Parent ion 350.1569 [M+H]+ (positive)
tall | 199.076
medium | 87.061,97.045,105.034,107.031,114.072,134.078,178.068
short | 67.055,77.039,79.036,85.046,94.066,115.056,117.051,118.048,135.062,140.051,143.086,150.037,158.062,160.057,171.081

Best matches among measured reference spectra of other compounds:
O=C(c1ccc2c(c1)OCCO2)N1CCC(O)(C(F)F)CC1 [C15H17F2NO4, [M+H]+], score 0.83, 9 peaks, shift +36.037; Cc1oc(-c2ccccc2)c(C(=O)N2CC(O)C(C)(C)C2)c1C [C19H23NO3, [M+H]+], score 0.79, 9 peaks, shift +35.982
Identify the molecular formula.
C19H21F2NO3
Annotated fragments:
199.076 C13H11O2+, 178.068 C7H10F2NO2+, 134.078 C6H10F2N+, 114.072 C6H9FN+, 107.031 C4H5F2O+, 105.034 C7H5O+, 97.045 C6H6F+, 87.061 C5H8F+
What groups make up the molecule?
amide, alcohol, benzene ring, piperidine, furan
Report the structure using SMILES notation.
Cc1oc(-c2ccccc2)c(C(=O)N2CCC(O)(C(F)F)CC2)c1C
Which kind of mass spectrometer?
Bruker timsTOF Pro 2
Collision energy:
40 eV
CCS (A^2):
178.1
